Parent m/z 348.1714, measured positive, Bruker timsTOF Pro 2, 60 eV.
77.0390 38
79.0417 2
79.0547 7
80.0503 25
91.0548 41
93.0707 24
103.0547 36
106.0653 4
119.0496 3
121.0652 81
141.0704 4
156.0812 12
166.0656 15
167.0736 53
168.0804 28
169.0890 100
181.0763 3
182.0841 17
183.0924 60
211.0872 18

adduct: [M+H]+
formula: C21H21N3O2
precursor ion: C21H22N3O2+
smiles: O=C(NC1CCCc2occc21)NC(c1ccccc1)c1ccncc1
name: 1-[phenyl(pyridin-4-yl)methyl]-3-(4,5,6,7-tetrahydro-1-benzofuran-4-yl)urea
